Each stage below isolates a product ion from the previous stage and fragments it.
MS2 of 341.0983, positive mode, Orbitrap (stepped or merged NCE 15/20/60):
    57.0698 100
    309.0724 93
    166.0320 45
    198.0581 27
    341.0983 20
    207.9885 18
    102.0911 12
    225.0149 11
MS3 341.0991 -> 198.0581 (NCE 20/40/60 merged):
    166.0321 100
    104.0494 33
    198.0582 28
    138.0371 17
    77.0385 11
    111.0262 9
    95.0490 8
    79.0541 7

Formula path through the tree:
C15H21N2O3S2+ -(C6H9NOS)-> C9H12NO2S+
Determine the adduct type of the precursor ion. [M+H]+
Deduce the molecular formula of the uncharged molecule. C15H20N2O3S2
Structural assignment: COC(=O)c1c(NC(=S)NC(=O)C(C)(C)C)sc2c1CCC2
